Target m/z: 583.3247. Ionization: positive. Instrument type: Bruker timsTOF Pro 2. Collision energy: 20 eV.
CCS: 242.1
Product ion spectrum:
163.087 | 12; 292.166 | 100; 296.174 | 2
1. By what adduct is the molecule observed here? [2M+H]+
2. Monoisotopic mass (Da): 291.1583
3. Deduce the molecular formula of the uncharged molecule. C15H21N3O3
4. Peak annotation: 292.166 C15H22N3O3+, 163.087 C9H11N2O+
5. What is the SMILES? CC1CCn2ncc(C(=O)NC(CC3CC3)C(=O)O)c2C1
